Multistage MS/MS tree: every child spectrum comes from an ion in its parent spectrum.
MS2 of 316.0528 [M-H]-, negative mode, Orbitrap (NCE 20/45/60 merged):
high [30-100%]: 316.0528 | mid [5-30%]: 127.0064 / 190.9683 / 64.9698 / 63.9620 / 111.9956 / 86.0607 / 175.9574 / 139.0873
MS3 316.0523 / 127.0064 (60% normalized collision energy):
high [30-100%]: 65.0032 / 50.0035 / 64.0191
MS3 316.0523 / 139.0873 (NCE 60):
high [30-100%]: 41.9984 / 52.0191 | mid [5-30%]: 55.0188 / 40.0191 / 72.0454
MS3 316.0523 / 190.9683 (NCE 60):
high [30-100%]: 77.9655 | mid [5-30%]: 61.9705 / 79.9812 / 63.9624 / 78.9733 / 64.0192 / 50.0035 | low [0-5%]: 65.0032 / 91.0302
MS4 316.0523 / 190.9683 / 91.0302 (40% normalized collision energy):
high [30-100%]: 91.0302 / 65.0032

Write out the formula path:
C12H15ClN3O3S-, minus C5H4ClNO2S gives C7H11N2O-
C12H15ClN3O3S-, minus C7H11NO gives C5H4ClN2O2S-, minus ClHO2S gives C5H3N2-
{"formula": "C12H16ClN3O3S", "smiles": "CCC(=O)N1CCC(NS(=O)(=O)c2cncc(Cl)c2)C1"}
